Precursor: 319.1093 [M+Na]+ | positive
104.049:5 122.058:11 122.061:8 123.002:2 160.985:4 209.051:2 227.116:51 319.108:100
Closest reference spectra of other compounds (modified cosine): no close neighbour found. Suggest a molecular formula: C14H20N2O3S. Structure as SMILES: N(C)(C(C)=O)C(C)c1cccc(N2CCCS2(=O)=O)c1. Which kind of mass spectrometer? Bruker timsTOF Pro 2. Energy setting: 40 eV. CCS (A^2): 167.6.
